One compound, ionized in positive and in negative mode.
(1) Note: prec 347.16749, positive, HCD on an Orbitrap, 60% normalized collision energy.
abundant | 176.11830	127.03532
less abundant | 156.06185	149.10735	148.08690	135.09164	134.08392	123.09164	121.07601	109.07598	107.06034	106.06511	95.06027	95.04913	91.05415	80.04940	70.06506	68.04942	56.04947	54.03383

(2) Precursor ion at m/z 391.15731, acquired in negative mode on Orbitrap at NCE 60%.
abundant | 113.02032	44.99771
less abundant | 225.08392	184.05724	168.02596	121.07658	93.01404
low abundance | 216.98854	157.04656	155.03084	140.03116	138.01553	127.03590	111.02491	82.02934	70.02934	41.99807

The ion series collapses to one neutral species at 346.1602 from 347.16749 as [M+H]+; 346.1591 from 391.15731 as [M+HCOO]-.
{"formula": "C18H20F2N4O", "fragments": "from the [M+HCOO]- precursor, 225.08392 C11H11F2N2O-; 127.03590 C7H5F2-; 121.07658 C7H9N2-; 113.02032 C6H3F2-; 93.01404 C6H2F-", "smiles": "O=C(CN1CCn2nc(C3CC3)cc2C1)NCc1cc(F)cc(F)c1"}
